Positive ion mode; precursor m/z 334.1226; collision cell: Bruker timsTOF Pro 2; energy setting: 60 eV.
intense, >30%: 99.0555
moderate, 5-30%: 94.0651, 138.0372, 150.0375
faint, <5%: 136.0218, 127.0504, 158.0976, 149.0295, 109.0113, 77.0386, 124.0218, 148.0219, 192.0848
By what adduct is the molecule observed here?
[M+H]+
Which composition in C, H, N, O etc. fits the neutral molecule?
C16H19N3O3S
Structure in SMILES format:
c12ccccc1N(C(=O)CN1C(=O)CN(C)C1=O)CCC(C)S2
Proper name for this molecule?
1-methyl-3-[2-(2-methyl-2,3,4,5-tetrahydro-1,5-benzothiazepin-5-yl)-2-oxoethyl]imidazolidine-2,4-dione
